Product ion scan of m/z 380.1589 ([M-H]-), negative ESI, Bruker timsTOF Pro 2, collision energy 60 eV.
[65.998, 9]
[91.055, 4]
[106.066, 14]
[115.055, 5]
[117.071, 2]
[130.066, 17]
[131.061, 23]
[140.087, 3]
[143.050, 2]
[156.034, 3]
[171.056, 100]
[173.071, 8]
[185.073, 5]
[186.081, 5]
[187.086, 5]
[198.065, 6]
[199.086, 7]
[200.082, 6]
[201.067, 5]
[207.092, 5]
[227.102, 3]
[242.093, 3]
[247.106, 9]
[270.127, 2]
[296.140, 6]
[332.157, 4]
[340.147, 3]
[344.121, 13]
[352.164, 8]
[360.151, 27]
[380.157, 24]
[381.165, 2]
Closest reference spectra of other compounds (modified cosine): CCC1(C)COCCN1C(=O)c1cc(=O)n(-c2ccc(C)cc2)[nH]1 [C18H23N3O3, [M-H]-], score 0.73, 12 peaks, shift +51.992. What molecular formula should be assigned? C19H22F3N3O2. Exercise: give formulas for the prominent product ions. 360.151 C19H20F2N3O2-; 352.164 C18H21F3N3O-; 344.121 C18H16F2N3O2-; 173.071 C10H9N2O-; 171.056 C10H7N2O-; 131.061 C8H7N2-; 106.066 C7H8N-; 65.998 C3NO-. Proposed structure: FC(F)(F)C1CCN(C(=O)c2cc(=O)n(-c3ccc(C)cc3)[nH]2)CC1(C)C.
